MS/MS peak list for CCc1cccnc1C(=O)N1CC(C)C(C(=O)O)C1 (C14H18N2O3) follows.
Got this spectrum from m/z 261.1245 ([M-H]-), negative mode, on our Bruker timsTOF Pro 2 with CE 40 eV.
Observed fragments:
m/z	intensité
78.035	100
217.135	47
131.062	18
188.108	13
149.073	12
106.066	8
132.045	7
103.031	4
110.062	3
158.099	2
